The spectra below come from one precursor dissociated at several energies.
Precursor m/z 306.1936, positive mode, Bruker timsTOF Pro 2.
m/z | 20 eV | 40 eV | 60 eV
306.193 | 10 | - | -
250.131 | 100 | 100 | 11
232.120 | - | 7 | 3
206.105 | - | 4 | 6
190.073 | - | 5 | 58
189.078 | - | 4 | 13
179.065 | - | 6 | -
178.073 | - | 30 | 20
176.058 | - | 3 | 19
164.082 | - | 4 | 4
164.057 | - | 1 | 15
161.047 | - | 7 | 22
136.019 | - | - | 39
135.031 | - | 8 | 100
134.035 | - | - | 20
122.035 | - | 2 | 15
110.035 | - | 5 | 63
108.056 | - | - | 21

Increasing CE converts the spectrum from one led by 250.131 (C11H16N5O2+) to one led by 135.031 (C5H3N4O+).
1. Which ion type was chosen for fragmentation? [M+H]+
2. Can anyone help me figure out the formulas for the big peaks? 250.131 C11H16N5O2+, 190.073 C8H8N5O+, 189.078 C9H9N4O+, 178.073 C7H8N5O+, 176.058 C7H6N5O+, 164.057 C6H6N5O+, 161.047 C7H5N4O+, 135.031 C5H3N4O+
3. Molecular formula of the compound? C15H23N5O2
4. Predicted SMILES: CC1(C)CN(c2nc3c(cnn3C(C)(C)C)c(=O)[nH]2)CCO1
